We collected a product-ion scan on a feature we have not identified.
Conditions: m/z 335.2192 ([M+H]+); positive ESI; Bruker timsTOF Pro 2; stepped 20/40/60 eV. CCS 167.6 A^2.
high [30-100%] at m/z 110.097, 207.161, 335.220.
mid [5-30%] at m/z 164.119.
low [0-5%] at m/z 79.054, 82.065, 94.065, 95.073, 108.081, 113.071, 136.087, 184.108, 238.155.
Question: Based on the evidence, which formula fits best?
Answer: C16H26N6O2
Question: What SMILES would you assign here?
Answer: COCCc1noc(CN2CCCC(Cn3nc(C)nc3C)C2)n1
